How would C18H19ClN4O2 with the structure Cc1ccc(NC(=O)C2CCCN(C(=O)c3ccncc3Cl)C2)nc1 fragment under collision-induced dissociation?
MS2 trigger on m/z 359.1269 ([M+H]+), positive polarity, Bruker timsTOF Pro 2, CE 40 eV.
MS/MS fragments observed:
[92.050]=68 [C6H6N+],[109.077]=403 [C6H9N2+],[111.995]=80 [C5H3ClN+],[139.990]=999 [C6H3ClNO+],[223.064]=119 [C11H12ClN2O+],[251.058]=53 [C12H12ClN2O2+]
